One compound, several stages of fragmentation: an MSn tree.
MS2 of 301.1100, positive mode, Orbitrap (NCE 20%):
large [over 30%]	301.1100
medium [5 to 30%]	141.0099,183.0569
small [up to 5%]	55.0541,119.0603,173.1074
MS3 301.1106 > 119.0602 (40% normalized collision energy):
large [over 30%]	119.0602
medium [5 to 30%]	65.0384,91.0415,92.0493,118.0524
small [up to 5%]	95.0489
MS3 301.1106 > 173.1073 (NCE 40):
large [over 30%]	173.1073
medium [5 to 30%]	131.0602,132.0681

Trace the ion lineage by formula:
C17H18ClN2O+ -(C10H11ClO)-> C7H7N2+
C17H18ClN2O+ -(C6H5ClO)-> C11H13N2+
Question: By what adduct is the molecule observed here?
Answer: [M+H]+
Question: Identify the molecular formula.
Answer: C17H17ClN2O
Question: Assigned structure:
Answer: c1cccc2c1ncn2CCCCOc1ccc(Cl)cc1
